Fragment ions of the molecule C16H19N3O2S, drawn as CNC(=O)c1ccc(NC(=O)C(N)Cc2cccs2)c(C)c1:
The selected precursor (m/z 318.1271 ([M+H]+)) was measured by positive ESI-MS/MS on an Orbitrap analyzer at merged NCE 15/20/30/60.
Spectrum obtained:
• 58.0285 — 13 <C2H4NO+>,
• 93.0570 — 19,
• 97.0103 — 15 <C5H5S+>,
• 99.0260 — 22 <C5H7S+>,
• 108.0804 — 24 <C7H10N+>,
• 126.0371 — 48 <C6H8NS+>,
• 134.0597 — 41 <C8H8NO+>,
• 146.0599 — 7 <C9H8NO+>,
• 165.1024 — 100 <C9H13N2O+>,
• 220.1085 — 25 <C11H14N3O2+>,
• 301.1013 — 11 <C16H17N2O2S+>,
• 318.1275 — 13 <C16H20N3O2S+>
